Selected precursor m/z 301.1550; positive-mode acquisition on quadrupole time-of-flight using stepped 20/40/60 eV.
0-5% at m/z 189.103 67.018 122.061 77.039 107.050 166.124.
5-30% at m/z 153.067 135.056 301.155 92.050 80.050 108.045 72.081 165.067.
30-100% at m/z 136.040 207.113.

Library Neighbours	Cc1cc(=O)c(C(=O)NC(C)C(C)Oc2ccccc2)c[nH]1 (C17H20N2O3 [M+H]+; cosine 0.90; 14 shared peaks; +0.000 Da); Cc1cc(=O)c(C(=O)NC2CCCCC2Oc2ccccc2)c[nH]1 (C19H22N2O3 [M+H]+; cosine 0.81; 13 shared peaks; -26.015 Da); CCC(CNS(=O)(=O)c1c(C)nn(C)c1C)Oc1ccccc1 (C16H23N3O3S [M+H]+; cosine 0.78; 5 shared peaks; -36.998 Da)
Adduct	[M+H]+
Formula	C17H20N2O3
Fragments	207.113 C11H15N2O2+; 153.067 C7H9N2O2+; 136.040 C7H6NO2+; 135.056 C7H7N2O+; 92.050 C6H6N+
Rdbe	9
Smiles	c1ccccc1OC(CC)CNC(=O)c1c[nH]c(C)cc1=O
Name	6-methyl-4-oxo-N-(2-phenoxybutyl)-1,4-dihydropyridine-3-carboxamide
